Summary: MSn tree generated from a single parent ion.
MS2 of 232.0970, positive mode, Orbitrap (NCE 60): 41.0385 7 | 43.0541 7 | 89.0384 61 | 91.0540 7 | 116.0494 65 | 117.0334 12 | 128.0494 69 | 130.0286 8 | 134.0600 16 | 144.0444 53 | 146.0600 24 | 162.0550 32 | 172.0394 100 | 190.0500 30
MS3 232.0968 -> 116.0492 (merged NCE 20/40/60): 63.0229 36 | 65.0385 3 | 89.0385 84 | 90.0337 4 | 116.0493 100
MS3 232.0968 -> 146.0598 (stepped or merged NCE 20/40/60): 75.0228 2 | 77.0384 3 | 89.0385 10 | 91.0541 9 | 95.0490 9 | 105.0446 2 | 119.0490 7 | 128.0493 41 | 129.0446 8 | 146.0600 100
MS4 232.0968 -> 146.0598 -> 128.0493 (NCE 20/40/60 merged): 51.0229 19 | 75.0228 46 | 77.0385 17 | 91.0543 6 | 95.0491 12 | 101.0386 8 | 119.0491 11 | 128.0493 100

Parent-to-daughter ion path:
C13H14NO3+ -(C5H8O3)-> C8H6N+
C13H14NO3+ -(C4H6O2)-> C9H8NO+ -(H2O)-> C9H6N+
ADDUCT: [M+H]+
FORMULA: C13H13NO3
SMILES: CC(C)n1cc(C(=O)O)c2ccccc2c1=O
